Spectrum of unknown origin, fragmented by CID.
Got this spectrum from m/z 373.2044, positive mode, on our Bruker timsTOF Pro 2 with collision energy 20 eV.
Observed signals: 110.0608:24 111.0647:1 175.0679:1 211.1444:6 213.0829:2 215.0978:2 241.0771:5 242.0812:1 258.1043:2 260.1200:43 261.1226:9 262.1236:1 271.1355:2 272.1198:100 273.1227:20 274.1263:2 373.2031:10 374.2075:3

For [M+H]+ the neutral molecule weighs 373.2044 - 1.0073 = 372.1971.
Formula: C20H25FN4O2, +2.6 ppm, RDBE 10 (one of 63 candidates at 10 ppm).
Taking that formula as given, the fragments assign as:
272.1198 C15H15FN3O+, loss of C5H11NO
260.1200 C14H15FN3O+, loss of C6H11NO
241.0771 C14H10FN2O+, loss of C6H16N2O
211.1444 C11H19N2O2+, loss of C9H7FN2
Matched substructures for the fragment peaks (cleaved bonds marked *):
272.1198 *CC1CC(=O)N(C)C1c1cnn(-c2ccc(F)cc2)c1
260.1200 *C1CC(=O)N(C)C1c1cnn(-c2ccc(F)cc2)c1
211.1444 *C1C(CNC(=O)C(C)(C)C)CC(=O)N1C
The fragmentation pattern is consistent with CN1C(=O)CC(CNC(=O)C(C)(C)C)C1c1cnn(-c2ccc(F)cc2)c1, formula C20H25FN4O2.
